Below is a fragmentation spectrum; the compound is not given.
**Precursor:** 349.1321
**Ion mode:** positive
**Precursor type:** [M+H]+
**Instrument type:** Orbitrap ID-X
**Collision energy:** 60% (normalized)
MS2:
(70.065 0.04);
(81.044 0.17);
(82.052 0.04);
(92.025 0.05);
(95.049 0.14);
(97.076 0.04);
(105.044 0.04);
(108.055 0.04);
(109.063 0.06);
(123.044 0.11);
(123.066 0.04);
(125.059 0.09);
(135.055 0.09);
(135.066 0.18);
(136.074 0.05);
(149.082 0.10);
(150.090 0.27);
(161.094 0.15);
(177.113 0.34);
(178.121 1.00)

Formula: C16H20N4O3S
Smiles: c1cc(S(=O)(=O)NCc2ccnc(N3CCCC3)n2)ccc1OC
